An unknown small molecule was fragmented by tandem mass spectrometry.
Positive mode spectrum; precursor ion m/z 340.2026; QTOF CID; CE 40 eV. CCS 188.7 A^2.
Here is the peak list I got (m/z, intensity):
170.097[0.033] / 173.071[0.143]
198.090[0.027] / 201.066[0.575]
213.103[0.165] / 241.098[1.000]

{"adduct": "[M+H]+", "neutral_mass": "339.1947", "precursor_ion": "C20H26N3O2+", "fragments": "241.098 C14H13N2O2+; 213.103 C13H13N2O+; 201.066 C11H9N2O2+; 173.071 C10H9N2O+", "formula": "C20H25N3O2", "rdbe": "10", "groups": "amide, benzene ring, pyrimidine", "smiles": "CCC1(CNC(=O)CCc2nc3ccccc3c(=O)n2C2CC2)CC1", "name": "3-(3-cyclopropyl-4-oxo-3,4-dihydroquinazolin-2-yl)-N-[(1-ethylcyclopropyl)methyl]propanamide"}
